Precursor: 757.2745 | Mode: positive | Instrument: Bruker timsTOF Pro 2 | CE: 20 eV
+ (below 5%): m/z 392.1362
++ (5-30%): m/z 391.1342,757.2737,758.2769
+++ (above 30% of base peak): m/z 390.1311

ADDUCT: [2M+Na]+
FORMULA: C21H21NO5
PRECURSOR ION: C42H42N2NaO10+
